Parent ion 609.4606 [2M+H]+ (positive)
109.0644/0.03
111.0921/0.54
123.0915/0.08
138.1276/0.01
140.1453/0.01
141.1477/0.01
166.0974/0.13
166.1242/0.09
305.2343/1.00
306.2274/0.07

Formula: C17H28N4O
Groups: urea, pyrrolidine, pyrazole
Smiles: C1CCC2C(C1)C(C)CN2C(=O)NCc1cn(C)nc1CC
Instrument: Bruker timsTOF Pro 2
Collision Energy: stepped 20/40/60 eV
Ccs: 261.1
